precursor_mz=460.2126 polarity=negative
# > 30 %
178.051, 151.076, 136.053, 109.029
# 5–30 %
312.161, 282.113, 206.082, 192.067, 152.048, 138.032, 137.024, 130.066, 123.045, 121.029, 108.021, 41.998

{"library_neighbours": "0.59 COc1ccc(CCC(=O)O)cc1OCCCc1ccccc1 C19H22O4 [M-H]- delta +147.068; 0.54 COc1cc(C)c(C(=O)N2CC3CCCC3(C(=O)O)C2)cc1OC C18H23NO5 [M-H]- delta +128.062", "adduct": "[M-H]-", "formula": "C28H31NO5", "fragments": "206.082 C11H12NO3-, 151.076 C9H11O2-, 136.053 C8H8O2-", "smiles": "COc1cc(C(=O)N(CCCc2ccccc2)Cc2ccc(CC(=O)O)cc2)cc(OC)c1C", "instrument": "Orbitrap ID-X", "collision_energy": "60% (normalized)"}
